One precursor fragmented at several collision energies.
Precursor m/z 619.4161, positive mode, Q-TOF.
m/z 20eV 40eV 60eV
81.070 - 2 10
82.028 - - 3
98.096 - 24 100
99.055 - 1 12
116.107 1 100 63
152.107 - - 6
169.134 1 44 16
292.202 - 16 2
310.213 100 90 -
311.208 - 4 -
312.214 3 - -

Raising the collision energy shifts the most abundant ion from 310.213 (C16H28N3O3+) to 98.096 (C6H12N+).
ADDUCT: [2M+H]+
FRAGMENTS: 310.213 C16H28N3O3+, 292.202 C16H26N3O2+, 169.134 C9H17N2O+, 116.107 C6H14NO+, 99.055 C4H7N2O+, 98.096 C6H12N+
FORMULA: C16H27N3O3
SMILES: C(NC(=O)NC1CCCCC1O)c1cc(C(CC)CC)no1
NAME: 1-(2-hydroxycyclohexyl)-3-{[3-(pentan-3-yl)-1,2-oxazol-5-yl]methyl}urea
